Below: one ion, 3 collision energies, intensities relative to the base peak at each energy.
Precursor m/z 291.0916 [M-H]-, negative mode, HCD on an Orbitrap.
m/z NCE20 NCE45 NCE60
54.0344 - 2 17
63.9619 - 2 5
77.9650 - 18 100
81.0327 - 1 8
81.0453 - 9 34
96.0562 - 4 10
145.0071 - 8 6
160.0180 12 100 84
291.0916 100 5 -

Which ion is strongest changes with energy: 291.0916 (C13H15N4O2S-) at the low end, 77.9650 (NO2S-) at the high end.
FORMULA: C13H16N4O2S
SMILES: Cn1nccc1S(=O)(=O)NC1Cc2ccccc2C1N
NAME: N-[(1R,2R)-1-amino-2,3-dihydro-1H-inden-2-yl]-1-methyl-1H-pyrazole-5-sulfonamide
